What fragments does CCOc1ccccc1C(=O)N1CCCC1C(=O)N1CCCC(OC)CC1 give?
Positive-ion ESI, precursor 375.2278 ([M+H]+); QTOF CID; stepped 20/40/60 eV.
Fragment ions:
abundant: 121.029 [C7H5O2+], 121.065 [C8H9O+], 149.061 [C9H9O2+], 218.119 [C13H16NO2+], 246.113 [C14H16NO3+]
less abundant: 131.050 [C9H7O+]
low abundance: 91.055 [C7H7+], 93.034 [C6H5O+], 93.070 [C7H9+], 103.055 [C8H7+]
Collision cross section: 187.2
